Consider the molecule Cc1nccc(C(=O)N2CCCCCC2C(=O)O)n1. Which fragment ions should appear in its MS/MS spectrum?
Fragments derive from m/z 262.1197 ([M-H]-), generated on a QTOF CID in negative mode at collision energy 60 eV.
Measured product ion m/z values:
{"msms": [[93.045, 999], [107.062, 139], [119.061, 88], [122.071, 208], [129.031, 80], [133.079, 49], [145.066, 62], [158.072, 30]]}
Ion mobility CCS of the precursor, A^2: 260.7
